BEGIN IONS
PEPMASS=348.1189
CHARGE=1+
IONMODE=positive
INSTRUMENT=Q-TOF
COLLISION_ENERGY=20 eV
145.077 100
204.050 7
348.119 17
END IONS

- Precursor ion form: [M+H]+
- Monoisotopic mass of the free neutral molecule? 347.1106
- So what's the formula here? C15H12F3N7
- Compound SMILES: CC(Nc1cc(C(F)(F)F)nc2ncnn12)c1nc2ccccc2[nH]1
- Identify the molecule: N-[1-(1H-1,3-benzodiazol-2-yl)ethyl]-5-(trifluoromethyl)-[1,2,4]triazolo[1,5-a]pyrimidin-7-amine
